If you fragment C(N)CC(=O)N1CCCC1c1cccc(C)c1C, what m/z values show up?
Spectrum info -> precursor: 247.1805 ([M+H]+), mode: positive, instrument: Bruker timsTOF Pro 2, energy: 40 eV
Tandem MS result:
#mass/charge  intensity  annotation
159.1173  1.00  C12H15+
144.0938  0.70  C11H12+
129.0704  0.38  C10H9+
131.0859  0.37  C10H11+
105.0704  0.24  C8H9+
119.0860  0.24  C9H11+
117.0705  0.16  C9H9+
157.1011  0.10  C12H13+
91.0549  0.08  C7H7+
128.0624  0.07  C10H8+
115.0547  0.07  C9H7+
143.0860  0.06  C11H11+
142.0781  0.05  C11H10+
116.0617  0.03  C9H8+
